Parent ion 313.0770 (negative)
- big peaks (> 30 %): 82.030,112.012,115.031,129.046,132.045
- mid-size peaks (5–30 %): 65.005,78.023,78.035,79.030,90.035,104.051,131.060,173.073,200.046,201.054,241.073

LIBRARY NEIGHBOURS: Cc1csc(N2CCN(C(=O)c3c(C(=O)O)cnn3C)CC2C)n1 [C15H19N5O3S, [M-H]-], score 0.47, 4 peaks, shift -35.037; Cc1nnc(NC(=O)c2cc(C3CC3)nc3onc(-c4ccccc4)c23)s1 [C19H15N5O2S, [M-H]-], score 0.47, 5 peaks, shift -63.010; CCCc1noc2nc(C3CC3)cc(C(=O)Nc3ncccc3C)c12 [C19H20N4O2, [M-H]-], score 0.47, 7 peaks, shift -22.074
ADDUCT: [M-H]-
CANDIDATE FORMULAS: C13H8F2N8 (+0.9 ppm), C9H20Cl2N6S (-1.4 ppm), C15H14N4O2S (+1.7 ppm), C10H15ClN8S (+4.4 ppm), C14H18O6S (+5.9 ppm); 66 CHNOPSFCl formulas within 10 ppm
FORMULA: C15H14N4O2S
SMILES: Cc1cnc(NC(=O)c2cc(C3CC3)nc3onc(C)c23)s1
INSTRUMENT: Bruker timsTOF Pro 2
COLLISION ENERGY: 60 eV
CCS: 175.6
